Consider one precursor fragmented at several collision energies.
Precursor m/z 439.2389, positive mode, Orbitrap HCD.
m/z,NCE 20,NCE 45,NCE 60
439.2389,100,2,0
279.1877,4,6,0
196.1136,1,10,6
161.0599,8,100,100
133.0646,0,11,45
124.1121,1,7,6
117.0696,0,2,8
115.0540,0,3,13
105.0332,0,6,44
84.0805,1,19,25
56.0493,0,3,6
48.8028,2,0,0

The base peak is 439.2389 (C26H32FN2O3+) when the collision energy is low and 161.0599 (C10H9O2+) when it is high.
- What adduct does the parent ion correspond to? [M+H]+
- Major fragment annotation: 196.1136 C11H15FNO+, 161.0599 C10H9O2+, 133.0646 C9H9O+, 115.0540 C9H7+, 105.0332 C7H5O+, 84.0805 C5H10N+
- Determine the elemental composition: C26H31FN2O3
- Give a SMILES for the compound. c1cccc(C(=O)CCC(=O)N2CCC(N3CCC(Oc4ccccc4F)CC3)CC2)c1
